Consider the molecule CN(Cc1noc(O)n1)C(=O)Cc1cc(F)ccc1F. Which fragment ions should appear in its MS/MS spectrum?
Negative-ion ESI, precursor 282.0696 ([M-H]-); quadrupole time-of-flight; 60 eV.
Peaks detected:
major: [107.030; 127.036; 128.046; 149.029]
moderate: [153.014; 98.012; 87.023; 133.008; 134.040]
minor: [153.021]
CCS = 163.2
